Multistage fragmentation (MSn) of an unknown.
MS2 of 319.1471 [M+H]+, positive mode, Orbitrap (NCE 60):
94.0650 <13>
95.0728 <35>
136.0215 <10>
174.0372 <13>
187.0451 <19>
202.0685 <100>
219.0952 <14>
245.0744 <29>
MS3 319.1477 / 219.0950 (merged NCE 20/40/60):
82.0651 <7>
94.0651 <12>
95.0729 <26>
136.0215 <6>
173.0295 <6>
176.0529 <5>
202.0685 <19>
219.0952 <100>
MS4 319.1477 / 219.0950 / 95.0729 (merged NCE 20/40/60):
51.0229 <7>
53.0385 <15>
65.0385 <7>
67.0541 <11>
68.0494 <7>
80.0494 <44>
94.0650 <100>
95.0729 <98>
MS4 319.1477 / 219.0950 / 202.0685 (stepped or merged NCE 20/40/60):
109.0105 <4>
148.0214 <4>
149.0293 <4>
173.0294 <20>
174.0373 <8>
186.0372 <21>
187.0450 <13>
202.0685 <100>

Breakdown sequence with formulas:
C17H23N2O2S+, minus C5H8O2 gives C12H15N2S+, minus C6H6NS gives C6H9N+
C17H23N2O2S+, minus C5H8O2 gives C12H15N2S+, minus H3N gives C12H12NS+
{"formula": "C17H22N2O2S", "smiles": "N1(C(=O)OC(C)(C)C)CCC(c2nc3ccccc3s2)CC1"}
